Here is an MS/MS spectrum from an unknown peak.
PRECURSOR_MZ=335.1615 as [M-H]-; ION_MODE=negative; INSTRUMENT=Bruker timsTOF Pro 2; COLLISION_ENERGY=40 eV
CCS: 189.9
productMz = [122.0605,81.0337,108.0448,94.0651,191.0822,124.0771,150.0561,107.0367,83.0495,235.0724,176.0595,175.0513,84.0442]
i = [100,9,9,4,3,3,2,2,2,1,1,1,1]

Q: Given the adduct [M-H]-, what is the neutral mass? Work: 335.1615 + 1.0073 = 336.1688 Da.
Formula: C17H24N2O5, +0.8 ppm, RDBE 7 (one of 40 candidates at 10 ppm).
Explaining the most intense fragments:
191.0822 C10H11N2O2-, loss of C7H12O3
122.0605 C7H8NO-, loss of C10H15NO4
108.0448 C6H6NO-, loss of C11H17NO4
94.0651 C6H8N-, loss of C11H15NO5
81.0337 C5H5O-, loss of C12H18N2O4
Fragment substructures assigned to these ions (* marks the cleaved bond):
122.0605 *c1oc(C2CC2)nc1C
108.0448 *c1nc(C2CC2)oc1*
It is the C17H24N2O5 compound drawn as CCOC1CC(NC(=O)c2oc(C3CC3)nc2C)(C(=O)O)C1(C)C.
